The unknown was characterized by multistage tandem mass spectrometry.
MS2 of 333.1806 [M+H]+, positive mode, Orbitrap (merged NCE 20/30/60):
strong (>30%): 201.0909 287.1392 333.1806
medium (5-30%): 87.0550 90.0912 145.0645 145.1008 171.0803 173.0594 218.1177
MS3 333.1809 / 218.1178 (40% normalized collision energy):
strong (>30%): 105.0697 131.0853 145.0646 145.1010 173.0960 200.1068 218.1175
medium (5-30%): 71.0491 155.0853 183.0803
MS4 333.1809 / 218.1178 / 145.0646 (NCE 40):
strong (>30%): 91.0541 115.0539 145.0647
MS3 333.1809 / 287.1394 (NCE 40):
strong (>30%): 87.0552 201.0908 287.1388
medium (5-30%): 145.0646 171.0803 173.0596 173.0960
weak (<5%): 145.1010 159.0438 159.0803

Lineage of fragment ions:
C18H25N2O4+, minus C5H9NO2 gives C13H16NO2+, minus C3H7NO gives C10H9O+
C18H25N2O4+, minus C2H6O gives C16H19N2O3+
So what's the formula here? C18H24N2O4
Structural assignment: CCOCCN1C(=O)NC2c3cc(C)ccc3OC13CCCOC23
